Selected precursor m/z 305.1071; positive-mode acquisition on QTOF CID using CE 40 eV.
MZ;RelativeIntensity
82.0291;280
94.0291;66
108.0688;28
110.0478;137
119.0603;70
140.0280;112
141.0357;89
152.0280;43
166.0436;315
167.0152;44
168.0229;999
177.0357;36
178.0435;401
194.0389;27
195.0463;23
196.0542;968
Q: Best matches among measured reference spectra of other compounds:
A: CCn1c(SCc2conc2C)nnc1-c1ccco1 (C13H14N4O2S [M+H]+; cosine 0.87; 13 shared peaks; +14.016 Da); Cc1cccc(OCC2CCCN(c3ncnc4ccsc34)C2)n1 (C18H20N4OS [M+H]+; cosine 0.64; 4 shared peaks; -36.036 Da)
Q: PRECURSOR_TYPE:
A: [M+H]+
Q: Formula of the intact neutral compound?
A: C14H16N4O2S
Q: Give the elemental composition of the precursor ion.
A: C14H17N4O2S+
Q: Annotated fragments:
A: 196.0542 C8H10N3OS+, 178.0435 C8H8N3S+, 168.0229 C6H6N3OS+, 166.0436 C7H8N3S+, 82.0291 C4H4NO+
Q: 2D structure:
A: n1nc(SCc2conc2CC)n(CC)c1-c1ccco1
